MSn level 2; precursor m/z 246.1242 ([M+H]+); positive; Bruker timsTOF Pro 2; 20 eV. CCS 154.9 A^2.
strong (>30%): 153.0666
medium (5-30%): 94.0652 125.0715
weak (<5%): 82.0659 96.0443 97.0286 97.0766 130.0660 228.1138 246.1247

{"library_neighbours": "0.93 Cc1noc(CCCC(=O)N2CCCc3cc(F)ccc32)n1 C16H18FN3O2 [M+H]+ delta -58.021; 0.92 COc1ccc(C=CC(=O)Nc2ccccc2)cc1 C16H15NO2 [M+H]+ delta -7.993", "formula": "C13H15N3O2", "fragments": "153.0666 C7H9N2O2+, 125.0715 C6H9N2O+, 94.0652 C6H8N+", "smiles": "Cc1noc(CCCC(=O)Nc2ccccc2)n1"}
